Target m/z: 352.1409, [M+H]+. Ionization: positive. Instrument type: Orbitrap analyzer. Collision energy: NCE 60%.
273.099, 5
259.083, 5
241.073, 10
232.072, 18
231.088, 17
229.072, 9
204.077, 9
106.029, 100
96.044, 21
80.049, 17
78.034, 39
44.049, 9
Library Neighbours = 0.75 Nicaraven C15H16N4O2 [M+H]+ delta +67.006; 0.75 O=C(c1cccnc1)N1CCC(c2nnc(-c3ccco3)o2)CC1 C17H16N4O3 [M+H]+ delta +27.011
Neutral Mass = 351.1331
Candidate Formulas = C18H17N5O3 (+1.4 ppm), C18H25NO2S2 (+2.7 ppm), C14H21F3N3O2P (+3.6 ppm); 32 CHNOPSFCl formulas within 5 ppm
Formula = C18H17N5O3
Fragments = 232.072 C11H10N3O3+; 106.029 C6H4NO+; 78.034 C5H4N+
Rdbe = 13
Name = PIK-90
Smiles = c12nc(=NC(=O)c3cccnc3)n3c(c1ccc(OC)c2OC)NCC3
